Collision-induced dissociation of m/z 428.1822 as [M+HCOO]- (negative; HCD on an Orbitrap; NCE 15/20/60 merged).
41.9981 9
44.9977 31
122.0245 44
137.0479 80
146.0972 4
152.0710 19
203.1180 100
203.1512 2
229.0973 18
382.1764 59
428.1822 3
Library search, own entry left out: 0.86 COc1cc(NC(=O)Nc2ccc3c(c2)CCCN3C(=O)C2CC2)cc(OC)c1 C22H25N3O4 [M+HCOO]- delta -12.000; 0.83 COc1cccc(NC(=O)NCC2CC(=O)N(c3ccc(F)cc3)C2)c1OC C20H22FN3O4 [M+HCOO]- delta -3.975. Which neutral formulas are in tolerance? C21H25N3O4 (-1.3 ppm), C22H26FN3S (+2.2 ppm), C16H28F3N3O2S (-3.7 ppm); 34 CHNOPSFCl formulas within 5 ppm. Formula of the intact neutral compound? C21H25N3O4. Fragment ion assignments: 382.1764 C21H24N3O4-, 229.0973 C13H13N2O2-, 203.1180 C12H15N2O-, 152.0710 C8H10NO2-, 146.0972 C10H12N-, 137.0479 C7H7NO2-, 122.0245 C6H4NO2-, 41.9981 CNO-. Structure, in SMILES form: COc1ccc(NC(=O)NCC2CC(=O)N(c3ccc(C)cc3)C2)cc1OC.
